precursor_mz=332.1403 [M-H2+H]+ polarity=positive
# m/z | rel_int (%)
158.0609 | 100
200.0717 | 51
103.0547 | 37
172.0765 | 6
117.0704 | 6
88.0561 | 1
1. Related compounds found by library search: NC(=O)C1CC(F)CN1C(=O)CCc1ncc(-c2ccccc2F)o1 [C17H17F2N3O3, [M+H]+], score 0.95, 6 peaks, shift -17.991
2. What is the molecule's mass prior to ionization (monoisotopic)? 333.1477
3. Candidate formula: C20H19N3O2
4. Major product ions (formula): 200.0717 C12H10NO2+; 158.0609 C10H8NO+; 103.0547 C8H7+
5. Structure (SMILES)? CN1Cc2ccccc2C(NC(=O)c2c[nH]c(=O)c3ccccc23)C1
6. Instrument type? Bruker timsTOF Pro 2
7. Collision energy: 40 eV
8. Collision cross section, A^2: 177.1
